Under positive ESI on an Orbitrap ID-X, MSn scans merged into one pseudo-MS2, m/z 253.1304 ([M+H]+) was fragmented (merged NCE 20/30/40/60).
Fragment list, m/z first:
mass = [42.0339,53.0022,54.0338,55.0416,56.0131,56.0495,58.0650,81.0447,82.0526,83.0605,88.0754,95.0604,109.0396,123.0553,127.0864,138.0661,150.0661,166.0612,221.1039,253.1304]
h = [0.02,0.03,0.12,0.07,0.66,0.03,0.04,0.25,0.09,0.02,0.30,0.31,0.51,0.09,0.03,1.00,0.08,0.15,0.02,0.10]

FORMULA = C11H16N4O3
GROUPS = amide; lactam; methoxy; pyrazole
SMILES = COCCN1CN(C(=O)c2ccnn2C)CC1=O
